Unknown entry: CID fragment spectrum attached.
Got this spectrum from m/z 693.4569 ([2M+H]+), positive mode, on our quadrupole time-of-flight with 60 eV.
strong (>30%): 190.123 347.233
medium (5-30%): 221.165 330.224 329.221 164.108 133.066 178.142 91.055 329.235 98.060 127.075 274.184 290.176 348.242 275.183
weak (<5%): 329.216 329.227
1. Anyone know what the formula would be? C20H30N2O3
2. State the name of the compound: 4-hydroxy-N-methyl-N-{[(2S,3S)-4-methyl-3-phenylmorpholin-2-yl]methyl}cyclohexane-1-carboxamide
3. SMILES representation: CN(CC1OCCN(C)C1c1ccccc1)C(=O)C1CCC(O)CC1
